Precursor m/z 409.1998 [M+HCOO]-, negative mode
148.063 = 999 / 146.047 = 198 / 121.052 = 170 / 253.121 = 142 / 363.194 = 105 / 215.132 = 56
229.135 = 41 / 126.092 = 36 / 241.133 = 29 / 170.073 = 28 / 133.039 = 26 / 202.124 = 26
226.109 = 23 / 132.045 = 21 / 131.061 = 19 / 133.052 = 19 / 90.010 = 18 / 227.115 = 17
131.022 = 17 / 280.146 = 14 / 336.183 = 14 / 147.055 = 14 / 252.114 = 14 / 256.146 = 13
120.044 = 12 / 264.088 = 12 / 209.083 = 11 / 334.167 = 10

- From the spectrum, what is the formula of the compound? C20H24N6O
- What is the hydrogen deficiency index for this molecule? 12
- Which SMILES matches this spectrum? Cn1ncc2c(NCc3cccc(NC(=O)C4CCCCC4)c3)ncnc21
- What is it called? N-{3-[({1-methyl-1H-pyrazolo[3,4-d]pyrimidin-4-yl}amino)methyl]phenyl}cyclohexanecarboxamide
- Instrument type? Bruker timsTOF Pro 2
- Collision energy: 60 eV
- CCS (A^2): 206.8
